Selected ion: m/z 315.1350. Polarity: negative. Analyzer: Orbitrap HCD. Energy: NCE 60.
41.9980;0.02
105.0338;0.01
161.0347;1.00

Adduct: [M-H]-
Candidate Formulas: C17H20N2O4 (-0.1 ppm), C15H22F2N2OS (+0.6 ppm), C14H21FN2O5 (-3.7 ppm), C13H27F2O2PS (-4.6 ppm); 21 CHNOPSFCl formulas within 5 ppm
Formula: C17H20N2O4
Smiles: O=C(CCn1[nH]c(=O)c2ccccc2c1=O)OC1CCCCC1
